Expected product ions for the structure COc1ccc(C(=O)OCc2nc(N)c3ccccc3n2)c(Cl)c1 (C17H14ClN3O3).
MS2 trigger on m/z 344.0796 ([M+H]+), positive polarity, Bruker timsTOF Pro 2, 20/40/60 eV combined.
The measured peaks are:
- S (30-100%): 169.0055
- M (5-30%): 77.0392 110.9998 125.9869 344.0802
- W (0-5%): 141.0103
